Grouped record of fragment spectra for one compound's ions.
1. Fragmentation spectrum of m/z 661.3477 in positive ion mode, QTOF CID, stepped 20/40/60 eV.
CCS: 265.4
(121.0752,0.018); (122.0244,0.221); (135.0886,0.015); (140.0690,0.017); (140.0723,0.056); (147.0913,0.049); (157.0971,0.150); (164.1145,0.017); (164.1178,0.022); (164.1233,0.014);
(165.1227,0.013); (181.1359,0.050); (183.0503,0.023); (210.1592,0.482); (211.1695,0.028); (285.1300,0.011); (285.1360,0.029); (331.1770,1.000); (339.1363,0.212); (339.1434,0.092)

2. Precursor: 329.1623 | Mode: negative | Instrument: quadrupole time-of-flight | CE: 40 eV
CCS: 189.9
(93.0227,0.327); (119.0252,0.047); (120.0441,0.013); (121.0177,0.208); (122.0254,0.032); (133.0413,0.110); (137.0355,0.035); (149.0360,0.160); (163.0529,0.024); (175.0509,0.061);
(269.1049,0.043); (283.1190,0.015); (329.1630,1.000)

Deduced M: 330.1702 from 661.3477 as [2M+H]+, 330.1696 from 329.1623 as [M-H]-.
Which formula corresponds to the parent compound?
C17H22N4O3
Which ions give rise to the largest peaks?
from the [M-H]- precursor, 269.1049 C14H13N4O2-, 175.0509 C9H7N2O2-, 149.0360 C7H5N2O2-, 133.0413 C7H5N2O-, 119.0252 C6H3N2O-
Which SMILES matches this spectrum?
CCOCC1CN(C(=O)c2ccc(O)nc2)CC1c1cnn(C)c1
Putative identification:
5-[(3S,4R)-3-(ethoxymethyl)-4-(1-methyl-1H-pyrazol-4-yl)pyrrolidine-1-carbonyl]pyridin-2-ol
